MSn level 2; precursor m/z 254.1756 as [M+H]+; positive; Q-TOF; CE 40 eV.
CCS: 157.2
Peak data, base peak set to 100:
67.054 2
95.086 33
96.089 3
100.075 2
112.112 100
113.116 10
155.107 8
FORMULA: C14H23NO3
NAME: methyl 1-cyclobutaneamidocycloheptane-1-carboxylate
SMILES: COC(=O)C1(NC(=O)C2CCC2)CCCCCC1
